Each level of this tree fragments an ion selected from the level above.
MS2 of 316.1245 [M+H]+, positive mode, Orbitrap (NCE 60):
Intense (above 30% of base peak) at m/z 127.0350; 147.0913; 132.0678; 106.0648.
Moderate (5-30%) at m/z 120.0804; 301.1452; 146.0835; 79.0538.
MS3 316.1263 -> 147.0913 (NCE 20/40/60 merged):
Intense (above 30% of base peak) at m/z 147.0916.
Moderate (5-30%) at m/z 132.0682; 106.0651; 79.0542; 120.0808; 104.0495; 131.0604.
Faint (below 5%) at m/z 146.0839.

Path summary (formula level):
C17H16F2N3O+ -(C8H5F2NO)-> C9H11N2+
1. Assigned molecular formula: C17H15F2N3O
2. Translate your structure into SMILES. Fc1cccc(F)c1CNC(=O)Nc1cn(C)c2ccccc12
